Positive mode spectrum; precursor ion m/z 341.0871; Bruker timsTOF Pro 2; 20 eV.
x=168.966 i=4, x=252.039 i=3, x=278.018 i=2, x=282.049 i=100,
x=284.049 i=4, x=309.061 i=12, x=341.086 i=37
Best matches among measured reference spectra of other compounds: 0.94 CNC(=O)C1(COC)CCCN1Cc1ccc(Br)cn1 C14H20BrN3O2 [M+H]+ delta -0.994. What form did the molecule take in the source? [M+H]+. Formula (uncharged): C15H21BrN2O2. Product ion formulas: 309.061 C14H18BrN2O+, 282.049 C13H17BrNO+, 168.966 C7H6Br+. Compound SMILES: CNC(=O)C1(COC)CCCN1Cc1cccc(Br)c1. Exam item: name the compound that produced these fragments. 1-[(3-bromophenyl)methyl]-2-(methoxymethyl)-N-methylpyrrolidine-2-carboxamide.
